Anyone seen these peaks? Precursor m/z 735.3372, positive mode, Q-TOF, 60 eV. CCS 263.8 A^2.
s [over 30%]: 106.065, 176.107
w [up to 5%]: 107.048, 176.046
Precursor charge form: [2M+H]+. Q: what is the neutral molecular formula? C19H21N5O3. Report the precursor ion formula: C38H43N10O6+. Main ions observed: 176.107 C11H14NO+, 106.065 C7H8N+. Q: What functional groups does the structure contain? amide, benzene ring, pyridine, pyrazole. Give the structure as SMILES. CC(C)C(=O)Nc1ccc(CNC(=O)c2cnc3c(cnn3C)c2O)cc1.
